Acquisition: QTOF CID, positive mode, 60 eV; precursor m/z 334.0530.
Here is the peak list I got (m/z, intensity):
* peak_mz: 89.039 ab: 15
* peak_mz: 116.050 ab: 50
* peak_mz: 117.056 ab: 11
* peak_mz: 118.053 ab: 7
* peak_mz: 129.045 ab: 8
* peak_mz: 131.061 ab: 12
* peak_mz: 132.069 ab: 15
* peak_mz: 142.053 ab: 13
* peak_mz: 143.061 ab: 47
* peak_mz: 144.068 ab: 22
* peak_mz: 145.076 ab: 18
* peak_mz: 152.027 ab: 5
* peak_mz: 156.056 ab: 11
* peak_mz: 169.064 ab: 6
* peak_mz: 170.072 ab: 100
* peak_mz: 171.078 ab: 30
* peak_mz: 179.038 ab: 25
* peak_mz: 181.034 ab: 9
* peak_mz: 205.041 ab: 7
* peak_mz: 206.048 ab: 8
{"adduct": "[M+H]+", "neutral_mass": "333.0451", "candidate_formulas": "C14H12ClN5OS (+1.8 ppm), C9H9F6N5S (-7.7 ppm), C11H8ClN9O2 (-9.7 ppm); 89 CHNOPSFCl formulas within 10 ppm", "formula": "C14H12ClN5OS", "fragments": "170.072 C10H8N3+; 143.061 C9H7N2+; 132.069 C8H8N2+", "rdbe": "11", "groups": "amide; pyridine; pyrazole; thiazole; aryl chloride", "smiles": "Cc1ccc(CNC(=O)c2cscn2)c(-n2cc(Cl)cn2)n1"}
